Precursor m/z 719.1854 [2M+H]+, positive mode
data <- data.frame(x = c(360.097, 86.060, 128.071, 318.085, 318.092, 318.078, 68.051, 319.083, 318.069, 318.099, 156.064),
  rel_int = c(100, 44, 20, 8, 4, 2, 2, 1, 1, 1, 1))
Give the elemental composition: C15H13F4N3O3. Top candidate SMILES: CC(=O)N1CC(O)CC1c1nc(-c2cc(F)ccc2C(F)(F)F)no1. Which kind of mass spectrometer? Bruker timsTOF Pro 2. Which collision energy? stepped 20/40/60 eV. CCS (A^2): 246.6.
